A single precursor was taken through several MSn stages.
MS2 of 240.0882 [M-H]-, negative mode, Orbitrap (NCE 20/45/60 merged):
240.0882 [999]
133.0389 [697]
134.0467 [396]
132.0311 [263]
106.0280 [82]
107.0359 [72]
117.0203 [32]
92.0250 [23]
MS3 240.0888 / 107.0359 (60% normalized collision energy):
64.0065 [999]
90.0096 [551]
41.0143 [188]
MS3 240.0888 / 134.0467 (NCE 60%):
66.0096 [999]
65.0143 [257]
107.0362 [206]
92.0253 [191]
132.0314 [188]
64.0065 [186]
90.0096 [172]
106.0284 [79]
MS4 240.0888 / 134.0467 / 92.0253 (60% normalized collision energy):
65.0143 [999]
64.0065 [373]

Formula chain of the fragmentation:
C12H10N5O-, minus C7H6O gives C5H4N5-, minus CH2N2 gives C4H2N3-
Question: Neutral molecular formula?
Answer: C12H11N5O
Question: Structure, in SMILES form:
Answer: Oc1cccc(CNc2ncnc3nc[nH]c23)c1
Question: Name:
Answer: 3-[(9H-purin-6-ylamino)methyl]phenol
